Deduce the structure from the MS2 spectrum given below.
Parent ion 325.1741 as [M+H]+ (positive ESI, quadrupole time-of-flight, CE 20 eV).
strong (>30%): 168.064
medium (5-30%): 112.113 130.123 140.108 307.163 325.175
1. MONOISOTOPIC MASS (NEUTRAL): 324.1661
2. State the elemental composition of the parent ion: C14H24F3N2O3+
3. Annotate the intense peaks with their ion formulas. 307.163 C14H22F3N2O2+; 168.064 C6H9F3NO+; 130.123 C7H16NO+
4. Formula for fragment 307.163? C14H22F3N2O2+
5. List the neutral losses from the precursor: H2O (water) to 307.163
6. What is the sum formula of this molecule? C14H23F3N2O3
7. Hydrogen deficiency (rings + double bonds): 3
8. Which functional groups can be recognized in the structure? amide; alcohol; tertiary amine; morpholine; trifluoromethyl
9. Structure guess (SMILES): C1COCC(C(=O)N(C)CC2(O)CCCC2)N1CC(F)(F)F
